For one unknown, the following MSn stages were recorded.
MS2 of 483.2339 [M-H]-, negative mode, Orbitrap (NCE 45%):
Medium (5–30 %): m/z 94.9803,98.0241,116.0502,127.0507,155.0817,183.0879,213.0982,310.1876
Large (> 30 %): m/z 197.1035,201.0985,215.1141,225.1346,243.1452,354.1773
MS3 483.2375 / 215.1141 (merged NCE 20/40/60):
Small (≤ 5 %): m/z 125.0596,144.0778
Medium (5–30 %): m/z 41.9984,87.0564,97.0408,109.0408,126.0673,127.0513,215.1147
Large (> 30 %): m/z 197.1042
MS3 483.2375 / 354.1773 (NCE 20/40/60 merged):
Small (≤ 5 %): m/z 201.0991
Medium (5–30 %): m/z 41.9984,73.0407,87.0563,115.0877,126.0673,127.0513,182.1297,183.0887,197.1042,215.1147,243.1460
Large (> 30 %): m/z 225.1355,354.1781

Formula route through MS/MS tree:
C24H31N6O5-, minus C9H7N gives C15H24N5O5-
{"formula": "C24H32N6O5", "np_class": "Amino acids and Peptides > Oligopeptides", "smiles": "O=C1NC(C)C(=O)NC(Cc2c[nH]c3ccccc23)C(=O)NC(C)C(=O)NCC(=O)NC1C(C)C", "name": "Segetalin b"}
